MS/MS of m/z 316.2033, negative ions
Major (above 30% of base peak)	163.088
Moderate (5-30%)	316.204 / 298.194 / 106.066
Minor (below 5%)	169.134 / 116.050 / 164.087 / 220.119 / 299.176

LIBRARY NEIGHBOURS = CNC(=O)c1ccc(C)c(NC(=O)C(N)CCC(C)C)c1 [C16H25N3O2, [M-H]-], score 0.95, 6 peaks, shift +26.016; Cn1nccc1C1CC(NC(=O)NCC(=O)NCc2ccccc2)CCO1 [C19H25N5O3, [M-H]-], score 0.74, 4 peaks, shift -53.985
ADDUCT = [M-H]-
CANDIDATE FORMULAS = C18H27N3O2 (+0.8 ppm), C15H28FN3O3 (-2.8 ppm), C13H28ClN7 (+3.5 ppm), C16H32NO3P (-4.4 ppm), C16H26F3N3 (+8.5 ppm); 12 CHNOPSFCl formulas within 10 ppm
FORMULA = C18H27N3O2
SMILES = CNC(=O)c1ccc(C)c(NC(=O)C(N)CC2CCCCC2)c1
INSTRUMENT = Bruker timsTOF Pro 2
COLLISION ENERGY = 40 eV
CCS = 186.8
